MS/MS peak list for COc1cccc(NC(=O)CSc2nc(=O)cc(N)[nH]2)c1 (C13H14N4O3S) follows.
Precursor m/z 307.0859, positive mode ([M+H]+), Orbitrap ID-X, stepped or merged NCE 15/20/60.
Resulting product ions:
> 184.0174:1000 (C6H6N3O2S+)
> 126.9956:381 (C4H3N2OS+)
> 156.0222:199 (C5H6N3OS+)
> 97.0392:166 (C4H5N2O+)
> 138.9957:69 (C5H3N2OS+)
> 117.0114:42
> 68.0127:42
